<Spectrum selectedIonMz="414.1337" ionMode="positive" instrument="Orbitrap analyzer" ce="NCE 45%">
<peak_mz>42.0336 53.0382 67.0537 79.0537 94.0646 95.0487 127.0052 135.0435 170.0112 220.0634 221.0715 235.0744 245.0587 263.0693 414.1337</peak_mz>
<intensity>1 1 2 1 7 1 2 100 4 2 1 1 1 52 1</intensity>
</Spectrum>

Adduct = [M+H]+
Neutral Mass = 413.1255
Formula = C20H20ClN5O3
Fragments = 263.0693 C12H12ClN4O+, 94.0646 C6H8N+
Name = N-[(2H-1,3-BENZODIOXOL-5-YL)METHYL]-1-{8-CHLORO-[1,2,4]TRIAZOLO[4,3-A]PYRIDIN-3-YL}PIPERIDINE-3-CARBOXAMIDE
Smiles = O=C(NCc1ccc2c(c1)OCO2)C1CCCN(c2nnc3c(Cl)cccn23)C1
